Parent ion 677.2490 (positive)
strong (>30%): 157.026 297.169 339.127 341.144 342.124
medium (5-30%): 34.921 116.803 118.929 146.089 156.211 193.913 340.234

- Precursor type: [2M+H]+
- Provide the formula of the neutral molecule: C15H19FN4O2S
- Annotated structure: Cc1cc(F)cc(S(=O)(=O)N2CCC(c3nncn3C)CC2)c1
- MS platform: Bruker timsTOF Pro 2
- Collision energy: 60 eV
- CCS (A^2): 246.1
